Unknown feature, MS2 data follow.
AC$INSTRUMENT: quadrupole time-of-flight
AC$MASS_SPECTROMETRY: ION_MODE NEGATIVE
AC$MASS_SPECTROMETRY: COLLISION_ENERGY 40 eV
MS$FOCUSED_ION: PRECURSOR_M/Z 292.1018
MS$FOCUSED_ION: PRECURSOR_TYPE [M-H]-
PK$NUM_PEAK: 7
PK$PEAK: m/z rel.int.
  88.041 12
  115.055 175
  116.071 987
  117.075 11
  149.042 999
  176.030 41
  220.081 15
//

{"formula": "C15H19NO3S", "name": "3-[1-(3,4-dihydro-1H-2-benzothiopyran-1-yl)-N-ethylformamido]propanoic acid", "smiles": "CCN(CCC(=O)O)C(=O)C1SCCc2ccccc21"}
